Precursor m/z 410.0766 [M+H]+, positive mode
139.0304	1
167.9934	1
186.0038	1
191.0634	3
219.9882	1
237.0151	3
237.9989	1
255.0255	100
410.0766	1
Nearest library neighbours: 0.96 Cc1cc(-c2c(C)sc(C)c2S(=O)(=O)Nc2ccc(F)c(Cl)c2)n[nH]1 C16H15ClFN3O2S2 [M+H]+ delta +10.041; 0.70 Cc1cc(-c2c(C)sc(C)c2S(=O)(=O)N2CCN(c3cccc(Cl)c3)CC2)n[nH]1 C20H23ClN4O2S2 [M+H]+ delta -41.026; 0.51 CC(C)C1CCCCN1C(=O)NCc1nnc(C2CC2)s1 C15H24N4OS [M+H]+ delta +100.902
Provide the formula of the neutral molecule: C18H20ClN3O2S2
For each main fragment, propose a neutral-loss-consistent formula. 255.0255 C10H11N2O2S2+
Connectivity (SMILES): Cc1cc(-c2c(C)sc(C)c2S(=O)(=O)NCCc2ccc(Cl)cc2)n[nH]1
Identity: N-[2-(4-CHLOROPHENYL)ETHYL]-2,5-DIMETHYL-4-(3-METHYL-1H-PYRAZOL-5-YL)THIOPHENE-3-SULFONAMIDE
Instrument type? Orbitrap ID-X
Collision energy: NCE 30
